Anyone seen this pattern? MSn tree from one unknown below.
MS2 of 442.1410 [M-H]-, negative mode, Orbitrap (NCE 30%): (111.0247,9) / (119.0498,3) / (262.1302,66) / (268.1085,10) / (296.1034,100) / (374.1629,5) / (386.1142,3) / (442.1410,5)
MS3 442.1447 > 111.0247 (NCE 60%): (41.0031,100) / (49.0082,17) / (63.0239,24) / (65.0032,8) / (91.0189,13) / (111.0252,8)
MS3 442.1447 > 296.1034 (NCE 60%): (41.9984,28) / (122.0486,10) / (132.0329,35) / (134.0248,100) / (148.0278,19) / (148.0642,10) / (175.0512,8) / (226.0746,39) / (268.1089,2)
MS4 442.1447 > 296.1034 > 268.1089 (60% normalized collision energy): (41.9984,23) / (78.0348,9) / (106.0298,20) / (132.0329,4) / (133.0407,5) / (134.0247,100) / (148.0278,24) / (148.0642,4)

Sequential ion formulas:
C25H20N3O5- -(C16H17N3O5)-> C9H3-
C25H20N3O5- -(C9H6O2)-> C16H14N3O3- -(CO)-> C15H14N3O2-
Formula	C25H21N3O5
Smiles	C1(C(=O)Nc2cccc(C(=O)Nc3ccc4c(c3)NC(=O)C(C)O4)c2)Cc2ccccc2O1
